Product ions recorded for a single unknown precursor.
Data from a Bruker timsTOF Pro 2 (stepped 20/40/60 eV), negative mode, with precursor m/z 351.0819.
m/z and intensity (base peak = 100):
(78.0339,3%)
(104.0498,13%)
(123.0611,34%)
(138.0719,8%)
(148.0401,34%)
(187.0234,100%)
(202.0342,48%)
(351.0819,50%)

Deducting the [M-H]- adduct from the precursor gives 351.0819 + 1.0073 = 352.0892 Da.
Mass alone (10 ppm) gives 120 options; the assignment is C16H17FN2O4S, error -0.4 ppm, RDBE 9.
Fragment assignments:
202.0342 C8H9FNO2S-, loss of C8H7NO2
187.0234 C8H8FO2S-, loss of C8H8N2O2
148.0401 C8H6NO2-, loss of C8H10FNO2S
123.0611 C8H8F-, loss of C8H8N2O4S
104.0498 C7H6N-, loss of C9H10FNO4S
Identity: 2-(4-fluoro-3,5-dimethylbenzenesulfonamido)-3-(pyridin-4-yl)propanoic acid, C16H17FN2O4S, structure Cc1cc(S(=O)(=O)NC(Cc2ccncc2)C(=O)O)cc(C)c1F.
